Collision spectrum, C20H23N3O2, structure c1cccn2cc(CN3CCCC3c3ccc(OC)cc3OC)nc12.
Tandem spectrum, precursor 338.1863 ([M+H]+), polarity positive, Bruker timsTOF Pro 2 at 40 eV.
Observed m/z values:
105.045 <8>;
121.065 <5> C8H9O+;
131.061 <100> C8H7N2+;
137.060 <4> C8H9O2+;
151.076 <4> C9H11O2+;
160.089 <7> C9H10N3+;
161.060 <3> C10H9O2+;
176.084 <7>;
191.107 <18> C12H15O2+
CCS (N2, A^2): 181.0
